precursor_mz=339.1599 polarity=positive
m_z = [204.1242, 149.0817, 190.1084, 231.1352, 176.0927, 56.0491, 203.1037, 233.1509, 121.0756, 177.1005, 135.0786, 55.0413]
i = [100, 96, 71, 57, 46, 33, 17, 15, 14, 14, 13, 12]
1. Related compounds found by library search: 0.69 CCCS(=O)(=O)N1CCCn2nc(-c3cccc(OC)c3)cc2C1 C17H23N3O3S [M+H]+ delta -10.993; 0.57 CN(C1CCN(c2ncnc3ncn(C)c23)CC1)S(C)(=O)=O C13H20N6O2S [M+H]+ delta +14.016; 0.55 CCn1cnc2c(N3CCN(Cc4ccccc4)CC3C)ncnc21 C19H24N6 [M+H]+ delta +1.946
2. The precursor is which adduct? [M+H]+
3. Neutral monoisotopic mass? 338.1525
4. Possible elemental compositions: C12H16F2N10 (-0.4 ppm), C14H22N6O2S (+0.4 ppm), C12H24FN4O4P (+2.1 ppm); 26 CHNOPSFCl formulas within 5 ppm
5. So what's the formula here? C14H22N6O2S
6. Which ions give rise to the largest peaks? 231.1352 C11H15N6+; 204.1242 C10H14N5+; 190.1084 C9H12N5+; 176.0927 C8H10N5+; 149.0817 C7H9N4+
7. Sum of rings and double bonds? 7
8. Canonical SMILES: CCCS(=O)(=O)N1CCN(c2ccc3nnc(CC)n3n2)CC1
9. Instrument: Orbitrap ID-X
10. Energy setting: NCE 60
